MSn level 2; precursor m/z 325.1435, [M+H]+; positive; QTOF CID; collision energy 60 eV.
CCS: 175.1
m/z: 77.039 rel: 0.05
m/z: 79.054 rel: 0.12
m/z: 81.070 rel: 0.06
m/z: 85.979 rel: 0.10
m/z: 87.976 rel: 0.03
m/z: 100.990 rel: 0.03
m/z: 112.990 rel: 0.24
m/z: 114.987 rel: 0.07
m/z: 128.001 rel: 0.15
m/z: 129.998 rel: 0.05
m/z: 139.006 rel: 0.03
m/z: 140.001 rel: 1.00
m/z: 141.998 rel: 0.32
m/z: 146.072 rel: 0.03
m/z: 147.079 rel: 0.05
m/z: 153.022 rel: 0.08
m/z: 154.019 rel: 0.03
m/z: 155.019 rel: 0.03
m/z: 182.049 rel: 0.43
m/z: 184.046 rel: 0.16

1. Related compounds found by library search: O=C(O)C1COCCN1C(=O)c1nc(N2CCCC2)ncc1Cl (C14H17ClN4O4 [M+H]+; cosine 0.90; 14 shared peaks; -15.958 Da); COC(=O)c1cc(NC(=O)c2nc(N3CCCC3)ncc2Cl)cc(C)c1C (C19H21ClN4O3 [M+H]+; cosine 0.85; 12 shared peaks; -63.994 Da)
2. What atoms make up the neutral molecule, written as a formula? C15H21ClN4O2
3. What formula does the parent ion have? C15H22ClN4O2+
4. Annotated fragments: 182.049 C8H9ClN3+, 140.001 C5H3ClN3+, 128.001 C4H3ClN3+, 112.990 C4H2ClN2+, 79.054 C6H7+
5. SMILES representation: C(=O)(NCCC1CCCO1)c1nc(N2CCCC2)ncc1Cl
